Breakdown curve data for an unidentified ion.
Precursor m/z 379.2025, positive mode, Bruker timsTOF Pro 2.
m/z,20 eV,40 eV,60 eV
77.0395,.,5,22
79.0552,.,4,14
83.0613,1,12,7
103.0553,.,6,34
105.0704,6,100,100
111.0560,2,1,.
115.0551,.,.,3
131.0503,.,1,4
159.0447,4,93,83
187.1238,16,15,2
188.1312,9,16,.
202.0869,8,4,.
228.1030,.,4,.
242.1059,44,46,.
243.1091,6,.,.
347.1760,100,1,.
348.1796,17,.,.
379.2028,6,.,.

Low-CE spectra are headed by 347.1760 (C22H23N2O2+); high-CE spectra are headed by 105.0704 (C8H9+).
Q: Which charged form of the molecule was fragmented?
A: [M+H]+
Q: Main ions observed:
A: 347.1760 C22H23N2O2+; 242.1059 C14H14N2O2+; 188.1312 C12H16N2+; 187.1238 C12H15N2+; 159.0447 C10H7O2+; 105.0704 C8H9+; 103.0553 C8H7+; 83.0613 C4H7N2+
Q: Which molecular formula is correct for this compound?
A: C23H26N2O3
Q: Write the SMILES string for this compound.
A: COCc1c(C(=O)N2CCN(Cc3cccc(C)c3)CC2)oc2ccccc12
